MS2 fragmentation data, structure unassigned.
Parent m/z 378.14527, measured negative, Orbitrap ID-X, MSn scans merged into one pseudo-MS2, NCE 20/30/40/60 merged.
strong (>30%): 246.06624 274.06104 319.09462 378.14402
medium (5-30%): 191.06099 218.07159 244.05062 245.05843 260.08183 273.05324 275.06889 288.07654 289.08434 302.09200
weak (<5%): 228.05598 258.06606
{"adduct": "[M-H]-", "neutral_mass": "379.1532", "precursor_ion": "C21H20N3O4-", "fragments": "302.09200 C18H12N3O2-, 288.07654 C17H10N3O2-, 274.06104 C16H8N3O2-, 260.08183 C16H10N3O-, 258.06606 C16H8N3O-, 246.06624 C15H8N3O-, 244.05062 C15H6N3O-, 228.05598 C15H6N3-", "formula": "C21H21N3O4", "rdbe": "13", "class": "Diazanaphthalenes / Benzodiazines", "groups": "alcohol, methoxy, aniline nitrogen, benzene ring, pyrimidine, alkyne", "smiles": "C#Cc1cccc(Nc2ncnc3cc(OCCOC)c(OCCO)cc23)c1"}
